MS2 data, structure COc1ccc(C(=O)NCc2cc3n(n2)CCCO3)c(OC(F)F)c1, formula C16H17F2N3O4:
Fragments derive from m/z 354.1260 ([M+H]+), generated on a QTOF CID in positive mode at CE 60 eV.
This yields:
153.035 100 C8H6FO2+
110.017 60
137.071 54 C7H9N2O+
95.030 53
77.039 26 C6H5+
97.045 14
151.039 9 C8H7O3+
138.012 7
82.021 7
125.040 7 C7H6FO+
201.036 7 C9H7F2O3+
75.023 6 C6H3+
71.060 3
67.018 2
74.015 2
